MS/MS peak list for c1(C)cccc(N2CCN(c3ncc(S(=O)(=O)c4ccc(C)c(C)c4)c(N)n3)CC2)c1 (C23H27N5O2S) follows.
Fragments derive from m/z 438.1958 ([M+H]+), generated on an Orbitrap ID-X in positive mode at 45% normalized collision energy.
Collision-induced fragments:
strong (>30%): 305.107
medium (5-30%): 237.126 331.122
weak (<5%): 134.096 135.066 136.074 160.112 199.028
